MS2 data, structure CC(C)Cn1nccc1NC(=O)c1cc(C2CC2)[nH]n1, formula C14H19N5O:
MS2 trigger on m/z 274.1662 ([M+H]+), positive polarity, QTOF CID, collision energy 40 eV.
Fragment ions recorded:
77.0391 18
84.0561 3 C3H6N3+
135.0558 100 C7H7N2O+
200.0935 15 C10H10N5+
